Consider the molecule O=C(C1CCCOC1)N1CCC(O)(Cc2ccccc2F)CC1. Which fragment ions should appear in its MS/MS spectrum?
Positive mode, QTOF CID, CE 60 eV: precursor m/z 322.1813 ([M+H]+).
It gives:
82.0659:7[C5H8N+] 85.0656:13[C5H9O+] 103.0550:8 109.0458:100[C7H6F+] 121.0456:8[C8H6F+] 123.0621:21[C8H8F+] 133.0456:24[C9H6F+] 134.0535:7[C9H7F+] 135.0576:48 146.0539:14[C10H7F+] 147.0611:19[C10H8F+] 150.0724:36[C9H9FN+] 160.0687:7[C11H9F+] 163.0926:14[C11H12F+] 192.1187:11[C12H15FN+]
CCS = 175.4
